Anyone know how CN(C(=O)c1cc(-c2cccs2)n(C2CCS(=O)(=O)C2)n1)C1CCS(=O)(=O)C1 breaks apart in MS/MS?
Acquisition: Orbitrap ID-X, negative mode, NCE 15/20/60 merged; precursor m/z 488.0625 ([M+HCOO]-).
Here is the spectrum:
m/z 44.998 : 100; 65.014 : 3; 107.990 : 4; 149.017 : 13; 206.038 : 11; 324.046 : 44
